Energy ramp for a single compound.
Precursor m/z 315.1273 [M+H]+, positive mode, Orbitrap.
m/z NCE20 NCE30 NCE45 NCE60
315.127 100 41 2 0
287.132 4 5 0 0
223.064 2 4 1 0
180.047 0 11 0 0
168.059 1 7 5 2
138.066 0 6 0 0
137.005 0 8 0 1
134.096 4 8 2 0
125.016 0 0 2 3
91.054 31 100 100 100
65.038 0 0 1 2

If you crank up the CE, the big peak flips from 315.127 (C16H19N4OS+) to 91.054 (C7H7+).
Q: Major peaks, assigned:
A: 91.054 C7H7+
Q: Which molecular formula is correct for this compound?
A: C16H18N4OS
Q: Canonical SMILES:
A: O=C1CN(c2nnc(C3CC3)s2)CCN1Cc1ccccc1
